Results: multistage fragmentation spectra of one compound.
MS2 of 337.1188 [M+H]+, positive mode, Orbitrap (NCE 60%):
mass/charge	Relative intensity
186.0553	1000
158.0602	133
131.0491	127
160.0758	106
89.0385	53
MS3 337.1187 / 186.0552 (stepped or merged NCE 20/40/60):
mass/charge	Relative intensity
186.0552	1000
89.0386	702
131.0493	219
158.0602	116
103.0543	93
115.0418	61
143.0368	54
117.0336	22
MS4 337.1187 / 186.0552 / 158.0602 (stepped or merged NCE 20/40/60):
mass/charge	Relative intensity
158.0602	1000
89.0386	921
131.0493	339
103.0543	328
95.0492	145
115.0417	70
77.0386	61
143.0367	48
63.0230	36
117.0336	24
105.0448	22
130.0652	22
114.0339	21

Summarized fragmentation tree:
C19H17N2O4+, minus C8H9NO2 gives C11H8NO2+, minus CO gives C10H8NO+
FORMULA	C19H16N2O4
NAME	CeMMEC1
SMILES	Cn1cc(C(=O)Nc2ccc3c(c2)OCCO3)c2ccccc2c1=O
